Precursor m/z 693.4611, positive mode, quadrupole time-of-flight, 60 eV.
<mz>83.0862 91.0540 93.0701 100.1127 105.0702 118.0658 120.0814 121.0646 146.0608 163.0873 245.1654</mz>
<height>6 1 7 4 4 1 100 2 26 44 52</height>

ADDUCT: [2M+H]+
FORMULA: C20H30N2O3
FRAGMENTS: 245.1654 C15H21N2O+, 163.0873 C9H11N2O+, 146.0608 C9H8NO+, 120.0814 C8H10N+, 93.0701 C7H9+
SMILES: CC(NC(=O)NCc1ccc(COC2CCOCC2)cc1)C1CCC1
NAME: 3-(1-cyclobutylethyl)-1-({4-[(oxan-4-yloxy)methyl]phenyl}methyl)urea
